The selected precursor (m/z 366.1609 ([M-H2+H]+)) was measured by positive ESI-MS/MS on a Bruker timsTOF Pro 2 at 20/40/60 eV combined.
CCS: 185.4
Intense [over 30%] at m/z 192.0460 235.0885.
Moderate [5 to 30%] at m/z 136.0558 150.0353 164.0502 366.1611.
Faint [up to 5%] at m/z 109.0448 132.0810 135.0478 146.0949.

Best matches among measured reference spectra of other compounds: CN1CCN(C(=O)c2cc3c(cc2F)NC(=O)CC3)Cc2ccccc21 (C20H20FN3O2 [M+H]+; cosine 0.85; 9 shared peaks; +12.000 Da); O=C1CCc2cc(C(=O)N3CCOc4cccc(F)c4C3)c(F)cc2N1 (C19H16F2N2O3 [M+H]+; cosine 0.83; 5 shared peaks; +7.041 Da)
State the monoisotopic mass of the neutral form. 367.1696
What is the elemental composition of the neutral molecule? C21H22FN3O2
Predicted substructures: amide; lactam; aniline nitrogen; benzene ring; aryl fluoride
Resolved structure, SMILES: CC1Cc2ccccc2N1CCNC(=O)c1cc2c(cc1F)NC(=O)CC2
Putative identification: 7-fluoro-N-[2-(2-methyl-2,3-dihydro-1H-indol-1-yl)ethyl]-2-oxo-1,2,3,4-tetrahydroquinoline-6-carboxamide
